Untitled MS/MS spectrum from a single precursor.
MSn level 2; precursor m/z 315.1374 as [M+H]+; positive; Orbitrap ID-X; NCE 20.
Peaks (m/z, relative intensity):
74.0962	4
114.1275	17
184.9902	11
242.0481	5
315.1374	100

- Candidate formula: C14H22N2O4S
- Elucidated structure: CCN(CC)C(C)CNS(=O)(=O)c1ccc2c(c1)OCO2
